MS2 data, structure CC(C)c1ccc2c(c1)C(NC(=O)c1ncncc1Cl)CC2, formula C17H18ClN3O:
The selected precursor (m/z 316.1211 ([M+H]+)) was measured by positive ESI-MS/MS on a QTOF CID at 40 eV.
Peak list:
#m/z (Th)	Abundance
87.9958	0.14
115.0060	0.83
117.0703	0.15
130.0172	0.40
131.0726	0.09
132.0828	0.05
144.0929	0.03
158.0122	0.26
158.0968	0.14
159.1044	0.09
174.1282	1.00
175.1255	0.04
